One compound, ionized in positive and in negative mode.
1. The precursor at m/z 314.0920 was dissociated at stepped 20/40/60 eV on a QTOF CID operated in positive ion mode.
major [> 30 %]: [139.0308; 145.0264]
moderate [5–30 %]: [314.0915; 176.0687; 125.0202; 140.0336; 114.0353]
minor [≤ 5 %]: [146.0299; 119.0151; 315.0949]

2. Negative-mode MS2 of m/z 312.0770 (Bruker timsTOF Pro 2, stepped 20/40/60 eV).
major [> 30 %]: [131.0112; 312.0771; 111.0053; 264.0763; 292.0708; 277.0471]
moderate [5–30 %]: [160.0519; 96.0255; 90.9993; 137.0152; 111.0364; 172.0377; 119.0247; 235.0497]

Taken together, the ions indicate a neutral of 313.0847 from 314.0920 as [M+H]+; 313.0843 from 312.0770 as [M-H]-.
MolecularFormula: C14H11F4N3O
Assign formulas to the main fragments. from the [M+H]+ precursor, 176.0687 C8H9F3N+, 145.0264 C7H4F3+, 139.0308 C6H4FN2O+, 125.0202 C7H3F2+
Give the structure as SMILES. CN(Cc1cc(F)c(F)c(F)c1)C(=O)Nc1ccncc1F
